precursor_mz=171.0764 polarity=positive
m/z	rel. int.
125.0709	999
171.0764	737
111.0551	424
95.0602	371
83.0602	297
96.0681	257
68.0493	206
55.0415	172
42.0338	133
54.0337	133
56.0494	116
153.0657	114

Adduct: [M+H]+. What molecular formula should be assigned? C7H10N2O3. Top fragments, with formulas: 125.0709 C6H9N2O+; 111.0551 C5H7N2O+; 96.0681 C5H8N2+; 95.0602 C5H7N2+; 83.0602 C4H7N2+. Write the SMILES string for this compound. c1c(CC(O)C(=O)O)cnn1C. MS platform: Orbitrap ID-X, MSn scans merged into one pseudo-MS2. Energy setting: merged NCE 20/30/40/60.
